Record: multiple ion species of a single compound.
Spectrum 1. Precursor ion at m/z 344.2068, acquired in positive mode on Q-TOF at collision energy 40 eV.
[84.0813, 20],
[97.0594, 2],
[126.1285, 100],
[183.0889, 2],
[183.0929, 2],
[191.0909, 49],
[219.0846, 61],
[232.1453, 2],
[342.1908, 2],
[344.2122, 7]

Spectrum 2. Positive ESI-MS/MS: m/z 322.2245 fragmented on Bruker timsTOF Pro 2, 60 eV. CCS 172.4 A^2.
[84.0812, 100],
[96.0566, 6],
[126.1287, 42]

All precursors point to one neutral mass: 321.2176 from 344.2068 as [M+Na]+; 321.2172 from 322.2245 as [M+H]+.
formula: C16H27N5O2
fragments: from the [M+Na]+ precursor, 219.0846 C8H12N4NaO2+; 191.0909 C7H12N4NaO+; 126.1285 C8H16N+; 84.0813 C5H10N+
smiles: C(=O)(Cn1ccc(NC(=O)C2CCCCN2C(C)C)n1)NCC
